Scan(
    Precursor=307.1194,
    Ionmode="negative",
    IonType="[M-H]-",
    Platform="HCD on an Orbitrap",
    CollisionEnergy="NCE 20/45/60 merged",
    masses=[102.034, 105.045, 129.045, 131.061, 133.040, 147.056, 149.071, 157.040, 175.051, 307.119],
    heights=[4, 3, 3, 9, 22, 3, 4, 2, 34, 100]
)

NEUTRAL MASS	308.1273
FRAGMENTS	175.051 C9H7N2O2-; 149.071 C8H9N2O-; 147.056 C8H7N2O-; 133.040 C7H5N2O-; 131.061 C8H7N2-; 105.045 C6H5N2-; 102.034 C7H4N-
FORMULA	C17H16N4O2
GROUPS	amide, benzene ring, imidazole
SMILES	CC(=O)Nc1ccc(NC(=O)c2cccc3ncn(C)c23)cc1
